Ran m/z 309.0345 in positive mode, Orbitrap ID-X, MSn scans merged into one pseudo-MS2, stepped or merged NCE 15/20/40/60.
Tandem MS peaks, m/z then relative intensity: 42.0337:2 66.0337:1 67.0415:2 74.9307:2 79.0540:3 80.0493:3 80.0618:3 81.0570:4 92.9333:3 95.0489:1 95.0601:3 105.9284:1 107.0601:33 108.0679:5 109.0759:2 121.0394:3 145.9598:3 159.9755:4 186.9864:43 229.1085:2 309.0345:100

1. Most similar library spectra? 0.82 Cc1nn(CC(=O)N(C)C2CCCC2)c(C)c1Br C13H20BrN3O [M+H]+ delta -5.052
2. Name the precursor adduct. [M+H]+
3. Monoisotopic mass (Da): 308.0273
4. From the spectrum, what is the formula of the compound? C12H13BrN4O
5. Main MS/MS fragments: 186.9864 C6H8BrN2+; 108.0679 C6H8N2+; 107.0601 C6H7N2+; 95.0601 C5H7N2+; 80.0493 C5H6N+
6. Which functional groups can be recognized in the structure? amide; pyridine; pyrazole; aryl bromide
7. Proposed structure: Cc1nn(CC(=O)Nc2cccnc2)c(C)c1Br
